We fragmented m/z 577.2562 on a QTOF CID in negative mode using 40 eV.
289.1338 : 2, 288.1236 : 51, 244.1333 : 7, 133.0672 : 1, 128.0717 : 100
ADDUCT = [2M-H]-
FORMULA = C16H19NO4
FRAGMENTS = 288.1236 C16H18NO4-; 244.1333 C15H18NO2-; 128.0717 C6H10NO2-
RDBE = 8
GROUPS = carboxylic acid; amide; benzene ring; pyrrolidine
NAME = 2-{1-[2-(2,3-dihydro-1-benzofuran-5-yl)acetyl]pyrrolidin-2-yl}acetic acid
SMILES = O=C(O)CC1CCCN1C(=O)Cc1ccc2c(c1)CCO2
